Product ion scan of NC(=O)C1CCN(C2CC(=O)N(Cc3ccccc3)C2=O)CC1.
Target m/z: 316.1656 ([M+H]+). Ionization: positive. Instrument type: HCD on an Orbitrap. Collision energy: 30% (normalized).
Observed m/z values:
m/z (Th),RelativeIntensity
316.166,0.03
299.139,1.00
281.129,0.04
271.144,0.18
217.097,0.13
93.057,0.07
91.054,0.02
